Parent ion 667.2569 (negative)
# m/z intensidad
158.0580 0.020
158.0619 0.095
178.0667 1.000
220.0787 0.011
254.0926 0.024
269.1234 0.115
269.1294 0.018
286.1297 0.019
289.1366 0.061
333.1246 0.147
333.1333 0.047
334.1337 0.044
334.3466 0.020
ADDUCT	[2M-H]-
FORMULA	C17H19FN2O4
SMILES	CC(NC(=O)c1cc(N2CCCC2=O)ccc1F)(C(=O)O)C1CC1
INSTRUMENT	Bruker timsTOF Pro 2
COLLISION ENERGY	60 eV
CCS	241.4
